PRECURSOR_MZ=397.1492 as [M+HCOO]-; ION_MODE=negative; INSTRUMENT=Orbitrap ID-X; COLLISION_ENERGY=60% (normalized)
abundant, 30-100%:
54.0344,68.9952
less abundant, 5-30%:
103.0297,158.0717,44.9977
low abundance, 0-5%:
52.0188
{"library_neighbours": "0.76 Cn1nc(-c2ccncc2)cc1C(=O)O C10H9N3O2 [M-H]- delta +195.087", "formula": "C17H19F3N4O", "smiles": "Cn1nc(-c2cccnc2)cc1C(=O)NC1(C(F)(F)F)CCCCC1"}
